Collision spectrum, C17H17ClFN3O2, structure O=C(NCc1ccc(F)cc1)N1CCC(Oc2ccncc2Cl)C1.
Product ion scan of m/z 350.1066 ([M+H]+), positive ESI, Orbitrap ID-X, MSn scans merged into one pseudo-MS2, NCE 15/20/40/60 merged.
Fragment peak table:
major [> 30 %]: m/z 70.065, 83.029, 109.045, 221.108
moderate [5–30 %]: m/z 57.013, 59.029, 63.023, 96.044, 130.005
minor [≤ 5 %]: m/z 41.039, 56.013, 68.049, 89.038, 125.071, 350.108
